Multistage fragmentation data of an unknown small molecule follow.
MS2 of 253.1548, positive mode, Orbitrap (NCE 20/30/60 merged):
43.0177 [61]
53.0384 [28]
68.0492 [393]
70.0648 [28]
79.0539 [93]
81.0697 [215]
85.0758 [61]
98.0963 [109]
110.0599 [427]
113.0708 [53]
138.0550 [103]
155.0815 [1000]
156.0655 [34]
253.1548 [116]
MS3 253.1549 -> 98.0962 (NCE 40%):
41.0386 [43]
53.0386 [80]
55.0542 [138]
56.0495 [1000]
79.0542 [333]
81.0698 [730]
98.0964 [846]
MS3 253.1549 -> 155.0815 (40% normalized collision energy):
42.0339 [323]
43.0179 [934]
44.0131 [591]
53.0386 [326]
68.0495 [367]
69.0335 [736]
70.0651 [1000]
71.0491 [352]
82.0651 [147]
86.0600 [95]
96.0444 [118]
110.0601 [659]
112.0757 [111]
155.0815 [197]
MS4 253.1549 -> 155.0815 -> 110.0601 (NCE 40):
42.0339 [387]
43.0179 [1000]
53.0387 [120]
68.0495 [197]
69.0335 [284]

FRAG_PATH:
C13H21N2O3+ -(C7H9NO3)-> C6H12N+
C13H21N2O3+ -(C6H10O)-> C7H11N2O2+ -(CH3NO)-> C6H8NO+
Adduct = [M+H]+
Formula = C13H20N2O3
Smiles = Cc1noc(C)c1CC(=O)NC1(CO)CCCC1
